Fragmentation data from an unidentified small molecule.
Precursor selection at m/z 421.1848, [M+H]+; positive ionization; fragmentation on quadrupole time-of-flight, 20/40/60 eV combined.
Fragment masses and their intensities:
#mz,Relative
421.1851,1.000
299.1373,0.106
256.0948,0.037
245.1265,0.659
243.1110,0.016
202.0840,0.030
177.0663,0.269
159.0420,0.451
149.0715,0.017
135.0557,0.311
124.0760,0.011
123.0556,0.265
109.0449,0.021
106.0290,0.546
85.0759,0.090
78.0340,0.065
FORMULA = C21H23F3N4O2
GROUPS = amide, tertiary amine, benzene ring, pyridine, piperazine, trifluoromethyl
SMILES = O=C(NCCC(=O)N1CCN(Cc2cccc(C(F)(F)F)c2)CC1)c1ccncc1
NAME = N-[3-oxo-3-(4-{[3-(trifluoromethyl)phenyl]methyl}piperazin-1-yl)propyl]pyridine-4-carboxamide
